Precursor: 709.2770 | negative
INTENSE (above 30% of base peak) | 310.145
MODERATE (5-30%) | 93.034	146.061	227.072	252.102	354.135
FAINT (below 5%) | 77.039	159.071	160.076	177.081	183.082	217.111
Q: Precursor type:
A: [2M-H]-
Q: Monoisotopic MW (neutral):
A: 355.1420
Q: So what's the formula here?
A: C20H21NO5
Q: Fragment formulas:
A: 354.135 C20H20NO5-, 310.145 C19H20NO3-, 252.102 C16H14NO2-, 146.061 C9H8NO-, 93.034 C6H5O-
Q: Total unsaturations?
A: 11
Q: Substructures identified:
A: carboxylic acid; amide; benzene ring; morpholine
Q: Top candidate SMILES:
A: O=C(O)CC1COCCN1C(=O)c1ccc(COc2ccccc2)cc1
Q: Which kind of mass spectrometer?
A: Bruker timsTOF Pro 2
Q: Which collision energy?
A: 60 eV
Q: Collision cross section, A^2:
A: 259.7
